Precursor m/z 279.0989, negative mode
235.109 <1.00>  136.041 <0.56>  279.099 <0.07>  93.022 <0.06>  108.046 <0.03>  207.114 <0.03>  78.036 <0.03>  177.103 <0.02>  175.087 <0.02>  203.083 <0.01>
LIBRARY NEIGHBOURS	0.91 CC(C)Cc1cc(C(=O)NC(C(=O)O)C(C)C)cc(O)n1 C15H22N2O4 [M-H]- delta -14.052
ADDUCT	[M-H]-
CANDIDATE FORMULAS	C13H16N2O5 (+0.9 ppm), C16H15F3O (-4.7 ppm), C13H19ClF2O2 (+7.2 ppm), C11H13FN6O2 (-7.9 ppm), C17H16N2S (+9.8 ppm); 26 CHNOPSFCl formulas within 10 ppm
FORMULA	C13H16N2O5
SMILES	CCCC(NC(=O)c1cccc(C(=O)OC)n1)C(=O)O
INSTRUMENT	Bruker timsTOF Pro 2
COLLISION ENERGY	stepped 20/40/60 eV
CCS	171.8
